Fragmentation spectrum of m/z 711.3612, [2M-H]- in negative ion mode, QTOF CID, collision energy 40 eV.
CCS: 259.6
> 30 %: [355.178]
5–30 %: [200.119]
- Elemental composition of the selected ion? C38H47N8O6-
- Peak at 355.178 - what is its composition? C19H23N4O3-
- Neutral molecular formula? C19H24N4O3
- Key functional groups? carboxylic acid; amide; benzene ring; piperidine
- Predicted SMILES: Cc1nc(C(=O)N2CCCCC2C(=O)O)nn1-c1ccccc1C(C)C
- Name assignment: (2R)-1-{5-methyl-1-[2-(propan-2-yl)phenyl]-1H-1,2,4-triazole-3-carbonyl}piperidine-2-carboxylic acid
